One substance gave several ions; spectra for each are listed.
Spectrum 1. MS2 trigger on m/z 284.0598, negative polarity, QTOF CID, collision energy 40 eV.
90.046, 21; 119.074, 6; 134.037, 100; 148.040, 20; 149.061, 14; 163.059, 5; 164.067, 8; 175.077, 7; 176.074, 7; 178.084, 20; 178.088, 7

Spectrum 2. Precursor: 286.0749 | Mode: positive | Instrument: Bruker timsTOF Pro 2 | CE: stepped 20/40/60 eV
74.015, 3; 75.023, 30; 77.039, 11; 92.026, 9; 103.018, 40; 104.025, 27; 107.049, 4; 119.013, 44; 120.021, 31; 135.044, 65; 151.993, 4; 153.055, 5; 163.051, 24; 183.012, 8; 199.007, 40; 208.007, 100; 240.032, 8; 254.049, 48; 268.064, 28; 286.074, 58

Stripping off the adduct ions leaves 285.0671 from 284.0598 as [M-H]-; 285.0676 from 286.0749 as [M+H]+.
{"formula": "C12H15NO5S", "fragments": "from the [M-H]- precursor, 134.037 C8H6O2-; 90.046 C7H6-", "name": "methyl 4-[(ethylcarbamoyl)methanesulfonyl]benzoate", "smiles": "CCNC(=O)CS(=O)(=O)c1ccc(C(=O)OC)cc1"}
